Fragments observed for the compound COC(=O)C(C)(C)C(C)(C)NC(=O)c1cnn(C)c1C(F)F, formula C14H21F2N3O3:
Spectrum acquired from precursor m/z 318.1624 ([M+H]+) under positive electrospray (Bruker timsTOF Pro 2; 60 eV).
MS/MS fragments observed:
73.065, 0.29 C4H9O+ / 81.045, 0.07 C4H5N2+ / 83.085, 0.11 C6H11+ / 108.056, 0.27 C5H6N3+ / 109.040, 0.21 C5H5N2O+ / 136.051, 1.00 C6H6N3O+ / 139.031, 0.13 / 159.037, 0.81 C6H5F2N2O+
CCS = 165.7
